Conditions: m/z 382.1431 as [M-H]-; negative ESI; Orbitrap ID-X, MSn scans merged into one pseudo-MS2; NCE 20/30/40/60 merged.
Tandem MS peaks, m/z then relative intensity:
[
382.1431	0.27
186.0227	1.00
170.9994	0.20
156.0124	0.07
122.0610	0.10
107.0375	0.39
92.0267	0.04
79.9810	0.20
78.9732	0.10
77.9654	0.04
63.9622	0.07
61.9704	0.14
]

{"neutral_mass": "383.1515", "precursor_ion": "C17H24N3O5S-", "fragments": "186.0227 C7H8NO3S-; 170.9994 C6H5NO3S-; 156.0124 C6H6NO2S-; 122.0610 C7H8NO-; 107.0375 C6H5NO-; 79.9810 H2NO2S-; 78.9732 HNO2S-; 61.9704 NOS-", "formula": "C17H25N3O5S", "rdbe": "7", "class": "Benzenesulfonamides", "groups": "amide; methoxy; tertiary amine; sulfonamide; benzene ring; pyrrolidine", "smiles": "C=CCN1CCCC1CNC(=O)c1cc(S(N)(=O)=O)cc(OC)c1OC", "name": "Veralipride"}
